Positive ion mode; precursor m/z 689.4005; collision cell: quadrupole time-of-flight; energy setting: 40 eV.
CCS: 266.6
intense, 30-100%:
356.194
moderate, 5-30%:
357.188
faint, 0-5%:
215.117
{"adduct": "[2M+Na]+", "formula": "C18H27N3O3", "fragments": "356.194 C18H27N3NaO3+, 215.117 C13H15N2O+", "smiles": "COc1ccccc1N1CCN(C(=O)NC2CCOC2(C)C)CC1"}
